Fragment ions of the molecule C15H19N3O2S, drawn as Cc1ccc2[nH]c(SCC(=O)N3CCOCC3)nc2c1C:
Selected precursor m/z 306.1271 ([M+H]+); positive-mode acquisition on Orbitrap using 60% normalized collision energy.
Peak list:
56.0495:4[C3H6N+] 58.0651:3[C3H8N+] 70.0651:6[C4H8N+] 86.0600:9[C4H8NO+] 88.0756:6[C4H10NO+] 100.0757:38[C5H10NO+] 144.0683:2[C9H8N2+] 147.0917:37[C9H11N2+] 177.0482:97[C9H9N2S+] 178.0560:5[C9H10N2S+] 191.0638:100[C10H11N2S+] 219.0590:36[C11H11N2OS+]
